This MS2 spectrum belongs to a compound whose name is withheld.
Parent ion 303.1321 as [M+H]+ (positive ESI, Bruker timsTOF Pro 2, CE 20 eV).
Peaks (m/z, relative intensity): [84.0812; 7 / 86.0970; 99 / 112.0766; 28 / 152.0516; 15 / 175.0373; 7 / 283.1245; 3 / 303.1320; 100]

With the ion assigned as [M+H]+, the free molecule has mass 303.1321 - 1.0073 = 302.1248.
Elemental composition C14H17F3N2O2 (+2.0 ppm, RDBE 6), picked from 38 formulas within 10 ppm.
Peak-by-peak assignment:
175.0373 C8H6F3O+, loss of C6H12N2O
112.0766 C6H10NO+, loss of C8H8F3NO
86.0970 C5H12N+, loss of C9H6F3NO2
84.0812 C5H10N+, loss of C9H8F3NO2
Likely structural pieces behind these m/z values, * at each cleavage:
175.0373 *Cc1c(F)cccc1OC(F)F
112.0766 *C(=O)N(C)CC(=C)C
86.0970 *N(C)CC(=C)C
84.0812 *N(C)CC(=C)C
Our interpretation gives 1-{[2-(difluoromethoxy)-6-fluorophenyl]methyl}-3-methyl-3-(2-methylprop-2-en-1-yl)urea (C14H17F3N2O2): C=C(C)CN(C)C(=O)NCc1c(F)cccc1OC(F)F
